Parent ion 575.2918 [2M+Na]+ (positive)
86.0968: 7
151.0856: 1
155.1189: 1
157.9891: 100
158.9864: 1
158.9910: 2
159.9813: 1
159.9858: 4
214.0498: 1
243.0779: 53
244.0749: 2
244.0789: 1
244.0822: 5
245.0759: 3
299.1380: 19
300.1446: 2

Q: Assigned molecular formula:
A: C12H24N2O3S
Q: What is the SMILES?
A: CC1CCN(C(=O)NCCS(=O)(=O)C(C)(C)C)C1
Q: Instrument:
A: Bruker timsTOF Pro 2
Q: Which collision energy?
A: 60 eV
Q: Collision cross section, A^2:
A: 236.2
